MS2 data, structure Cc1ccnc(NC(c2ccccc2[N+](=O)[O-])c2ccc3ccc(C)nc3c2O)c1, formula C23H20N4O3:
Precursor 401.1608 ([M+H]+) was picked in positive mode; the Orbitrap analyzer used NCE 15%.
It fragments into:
          peak_mz RelativeIntensity        Annotation
          109.076               178           C6H9N2+
          120.044               976           C7H6NO+
          159.068               258          C10H9NO+
          174.055               465
          186.055                25
          235.099                50
          247.097               297
          248.094               201        C16H12N2O+
          249.102               150        C16H13N2O+
          262.086               120        C17H12NO2+
          263.094               125
          275.082               240       C17H11N2O2+
          276.089                74       C17H12N2O2+
          293.092              1000       C17H13N2O3+
          401.160                41       C23H21N4O3+
